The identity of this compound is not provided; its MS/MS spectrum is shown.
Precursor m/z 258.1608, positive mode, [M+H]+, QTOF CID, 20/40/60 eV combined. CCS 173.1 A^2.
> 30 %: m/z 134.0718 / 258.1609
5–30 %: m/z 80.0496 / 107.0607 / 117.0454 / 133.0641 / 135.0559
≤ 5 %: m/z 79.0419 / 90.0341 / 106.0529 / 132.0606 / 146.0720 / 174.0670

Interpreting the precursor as [M+H]+ gives M = 258.1608 - 1.0073, i.e. 257.1535 Da.
8 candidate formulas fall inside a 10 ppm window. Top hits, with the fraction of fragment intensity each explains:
C12H20FN3O2 -1.7 ppm, 19%
C15H19N3O +2.8 ppm, 99%
C8H16FN9 +8.8 ppm, 80%
Result: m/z 174.0670 explained (C9H8N3O+, C15H19N3O); not explained (C8H16FN9).
Most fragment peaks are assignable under C15H19N3O, so it is kept (+2.8 ppm, RDBE 8).
Major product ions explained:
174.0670 C9H8N3O+, loss of C6H12
134.0718 C7H8N3+, loss of C8H12O
117.0454 C7H5N2+, loss of C8H15NO
80.0496 C5H6N+, loss of C10H14N2O
The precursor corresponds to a C15H19N3O species with structure O=C(CC1CCCCC1)Nc1ccc2nc[nH]c2c1.
